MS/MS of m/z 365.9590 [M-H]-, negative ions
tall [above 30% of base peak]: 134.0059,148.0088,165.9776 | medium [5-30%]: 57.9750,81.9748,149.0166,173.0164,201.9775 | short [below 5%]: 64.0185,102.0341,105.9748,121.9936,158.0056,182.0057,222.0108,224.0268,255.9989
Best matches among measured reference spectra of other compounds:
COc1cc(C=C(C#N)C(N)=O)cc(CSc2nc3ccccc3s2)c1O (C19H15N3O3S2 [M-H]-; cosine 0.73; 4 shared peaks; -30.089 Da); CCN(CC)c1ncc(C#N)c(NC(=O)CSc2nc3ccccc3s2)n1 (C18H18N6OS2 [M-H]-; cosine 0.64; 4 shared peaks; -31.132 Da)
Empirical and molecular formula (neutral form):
C14H10ClN3OS3
Loss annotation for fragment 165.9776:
C7H5ClN2OS
Top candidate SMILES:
O=C(CSc1nc2ccccc2s1)NN=Cc1ccc(Cl)s1
Which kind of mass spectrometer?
Orbitrap ID-X
Energy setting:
NCE 60
